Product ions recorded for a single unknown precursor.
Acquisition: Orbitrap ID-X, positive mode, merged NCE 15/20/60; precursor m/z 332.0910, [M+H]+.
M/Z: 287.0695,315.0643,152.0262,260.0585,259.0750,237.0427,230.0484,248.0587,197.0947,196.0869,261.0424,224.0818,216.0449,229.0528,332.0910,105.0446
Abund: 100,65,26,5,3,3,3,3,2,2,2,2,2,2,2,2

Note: [M+H]+ assumed; M = 332.0910 - 1.0073 = 331.0837 Da.
35 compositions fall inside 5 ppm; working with C15H14ClN5O2 (+0.4 ppm; RDBE 11).
Explained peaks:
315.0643 C15H12ClN4O2+, loss of ammonia (H3N)
287.0695 C14H12ClN4O+, loss of formamide (or NH3 + CO) (CH3NO)
259.0750 C13H12ClN4+, loss of C2H3NO2
Formula C15H14ClN5O2 - structure Cc1nn(CC(N)=O)c(=O)c2nn(-c3ccccc3Cl)c(C)c12.
